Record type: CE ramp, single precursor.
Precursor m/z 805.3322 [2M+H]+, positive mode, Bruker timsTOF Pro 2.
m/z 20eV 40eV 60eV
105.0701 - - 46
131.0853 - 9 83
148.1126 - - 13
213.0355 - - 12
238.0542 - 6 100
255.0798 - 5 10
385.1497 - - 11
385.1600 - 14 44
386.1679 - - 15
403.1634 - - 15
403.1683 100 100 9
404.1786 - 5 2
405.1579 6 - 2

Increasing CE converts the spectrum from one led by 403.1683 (C21H27N2O4S+) to one led by 238.0542 (C11H12NO3S+).
- Provide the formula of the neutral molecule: C21H26N2O4S
- What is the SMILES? Cc1ccccc1CC(CO)NC(=O)c1cccc(S(=O)(=O)NCC2CC2)c1
